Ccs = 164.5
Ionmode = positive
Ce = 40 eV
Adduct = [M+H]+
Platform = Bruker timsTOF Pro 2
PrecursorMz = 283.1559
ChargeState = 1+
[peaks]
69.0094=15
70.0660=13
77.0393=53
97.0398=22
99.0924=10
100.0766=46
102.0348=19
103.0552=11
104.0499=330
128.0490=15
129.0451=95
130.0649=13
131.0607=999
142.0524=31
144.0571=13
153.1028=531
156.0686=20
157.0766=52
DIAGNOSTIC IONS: 77.0393 = phenyl
FORMULA: C16H18N4O
RDBE: 10
SMILES: CC(C)(C)c1noc(C2CN(c3ccccc3C#N)C2)n1
